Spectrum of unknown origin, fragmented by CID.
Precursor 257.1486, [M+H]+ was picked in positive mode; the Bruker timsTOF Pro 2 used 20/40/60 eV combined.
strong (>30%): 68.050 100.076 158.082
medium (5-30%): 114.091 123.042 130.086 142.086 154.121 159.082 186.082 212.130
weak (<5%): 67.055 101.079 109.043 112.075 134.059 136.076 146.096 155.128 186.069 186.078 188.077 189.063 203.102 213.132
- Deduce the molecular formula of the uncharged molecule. C12H20N2O4
- Moieties: amide; methoxy; pyrrolidine
- What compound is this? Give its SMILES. COC1CC(C(N)=O)N(C(=O)COCC2CC2)C1
